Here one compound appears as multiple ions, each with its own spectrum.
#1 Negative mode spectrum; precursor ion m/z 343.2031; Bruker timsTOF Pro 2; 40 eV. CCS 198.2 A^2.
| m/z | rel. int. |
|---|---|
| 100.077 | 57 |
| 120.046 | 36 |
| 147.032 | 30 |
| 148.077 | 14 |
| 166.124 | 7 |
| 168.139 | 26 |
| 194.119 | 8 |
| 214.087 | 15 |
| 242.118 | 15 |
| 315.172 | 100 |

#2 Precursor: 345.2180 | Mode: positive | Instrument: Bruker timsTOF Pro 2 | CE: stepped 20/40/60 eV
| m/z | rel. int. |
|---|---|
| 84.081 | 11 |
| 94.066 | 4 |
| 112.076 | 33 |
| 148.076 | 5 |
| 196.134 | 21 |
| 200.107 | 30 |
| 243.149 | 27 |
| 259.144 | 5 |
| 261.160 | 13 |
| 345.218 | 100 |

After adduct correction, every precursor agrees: 344.2104 from 343.2031 as [M-H]-, 344.2107 from 345.2180 as [M+H]+.
FORMULA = C20H28N2O3
FRAGMENTS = from the [M-H]- precursor, 315.172 C18H23N2O3-; 168.139 C10H18NO-; 147.032 C8H5NO2-; 120.046 C7H6NO-; 100.077 C5H10NO-
SMILES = CC(C)(C)C(=O)N1CCC(C(=O)Nc2ccc3c(c2)CCCO3)CC1
